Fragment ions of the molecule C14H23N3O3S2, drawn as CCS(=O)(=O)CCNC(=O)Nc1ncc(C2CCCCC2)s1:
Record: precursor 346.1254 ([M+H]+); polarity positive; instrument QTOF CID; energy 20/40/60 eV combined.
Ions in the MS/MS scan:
**BIG PEAKS (>30%)** 183.0956	209.0754
**MID-SIZE PEAKS (5-30%)** 138.0590	346.1264
**SMALL PEAKS (<5%)** 101.0174
